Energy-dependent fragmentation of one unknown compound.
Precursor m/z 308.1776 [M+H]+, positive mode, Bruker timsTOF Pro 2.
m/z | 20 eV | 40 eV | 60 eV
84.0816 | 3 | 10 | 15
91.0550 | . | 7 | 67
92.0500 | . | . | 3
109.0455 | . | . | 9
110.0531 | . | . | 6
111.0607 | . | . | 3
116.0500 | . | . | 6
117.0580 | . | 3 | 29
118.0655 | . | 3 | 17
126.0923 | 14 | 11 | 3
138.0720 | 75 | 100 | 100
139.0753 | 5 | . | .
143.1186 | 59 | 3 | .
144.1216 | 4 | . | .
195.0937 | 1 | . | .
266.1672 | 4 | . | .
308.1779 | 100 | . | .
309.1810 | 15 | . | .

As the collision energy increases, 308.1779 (C16H23FN3O2+) gives way to 138.0720 (C8H9FN+) as the dominant ion.
Question: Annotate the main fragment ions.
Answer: 143.1186 C7H15N2O+, 138.0720 C8H9FN+, 126.0923 C7H12NO+, 118.0655 C8H8N+, 84.0816 C5H10N+
Question: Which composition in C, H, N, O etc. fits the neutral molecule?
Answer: C16H22FN3O2
Question: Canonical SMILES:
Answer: CC(=O)N1CCC(NC(=O)CNc2cccc(C)c2F)CC1
Question: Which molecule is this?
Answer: N-(1-acetylpiperidin-4-yl)-2-[(2-fluoro-3-methylphenyl)amino]acetamide
